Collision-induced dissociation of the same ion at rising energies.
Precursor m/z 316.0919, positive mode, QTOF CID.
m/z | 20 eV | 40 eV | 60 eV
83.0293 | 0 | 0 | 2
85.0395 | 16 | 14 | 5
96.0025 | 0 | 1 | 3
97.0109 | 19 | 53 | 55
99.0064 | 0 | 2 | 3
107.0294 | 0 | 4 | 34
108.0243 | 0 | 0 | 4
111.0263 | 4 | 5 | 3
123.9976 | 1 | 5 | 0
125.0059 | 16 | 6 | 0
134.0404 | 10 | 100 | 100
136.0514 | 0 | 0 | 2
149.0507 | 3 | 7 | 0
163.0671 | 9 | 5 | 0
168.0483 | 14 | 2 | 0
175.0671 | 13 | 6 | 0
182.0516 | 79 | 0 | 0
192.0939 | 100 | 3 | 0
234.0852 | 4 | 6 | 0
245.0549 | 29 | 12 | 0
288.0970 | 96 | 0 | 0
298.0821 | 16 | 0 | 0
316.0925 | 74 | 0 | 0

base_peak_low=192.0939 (C10H11FN3+); base_peak_high=134.0404 (C8H5FN+)
How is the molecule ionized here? [M+H]+. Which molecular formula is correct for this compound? C16H14FN3OS. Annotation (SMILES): N#Cc1ccc(F)c(CN2CCNC(=O)C2c2cccs2)c1.
